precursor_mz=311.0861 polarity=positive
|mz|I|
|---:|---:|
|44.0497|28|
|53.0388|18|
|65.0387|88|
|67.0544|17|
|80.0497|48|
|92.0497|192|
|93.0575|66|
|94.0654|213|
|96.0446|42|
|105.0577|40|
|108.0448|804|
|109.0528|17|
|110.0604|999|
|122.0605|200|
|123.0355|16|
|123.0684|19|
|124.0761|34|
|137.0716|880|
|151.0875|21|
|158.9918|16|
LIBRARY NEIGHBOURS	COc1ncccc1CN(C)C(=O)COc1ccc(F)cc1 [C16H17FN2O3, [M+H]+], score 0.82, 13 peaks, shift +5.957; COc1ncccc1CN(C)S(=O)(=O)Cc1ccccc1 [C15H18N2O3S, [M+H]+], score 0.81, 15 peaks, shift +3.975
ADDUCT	[M+H]+
NEUTRAL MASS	310.0787
CANDIDATE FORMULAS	C14H15FN2O3S (+0.3 ppm), C13H17ClF2O4 (+1.5 ppm), C11H13F3N2O5 (+3.8 ppm), C17H14N2O2S (+4.0 ppm); 34 CHNOPSFCl formulas within 5 ppm
FORMULA	C14H15FN2O3S
FRAGMENTS	110.0604 C6H8NO+; 108.0448 C6H6NO+; 94.0654 C6H8N+
SMILES	COc1ncccc1CN(C)S(=O)(=O)c1ccccc1F
NAME	2-FLUORO-N-[(2-METHOXYPYRIDIN-3-YL)METHYL]-N-METHYLBENZENE-1-SULFONAMIDE
INSTRUMENT	Orbitrap ID-X
COLLISION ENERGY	60% (normalized)
